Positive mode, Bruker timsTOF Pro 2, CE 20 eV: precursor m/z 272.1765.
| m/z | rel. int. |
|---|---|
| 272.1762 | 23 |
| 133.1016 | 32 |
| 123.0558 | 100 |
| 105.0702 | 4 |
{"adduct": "[M+H]+", "candidate_formulas": "C13H22FN3O2 (-1.4 ppm), C16H21N3O (+2.8 ppm), C14H26NO2P (-3.3 ppm), C9H18FN9 (+8.5 ppm); 9 CHNOPSFCl formulas within 10 ppm", "formula": "C16H21N3O", "fragments": "133.1016 C10H13+, 123.0558 C6H7N2O+, 105.0702 C8H9+", "groups": "amide; benzene ring; pyrazole", "smiles": "CCc1ccc(CCNC(=O)c2cc(C)n(C)n2)cc1"}
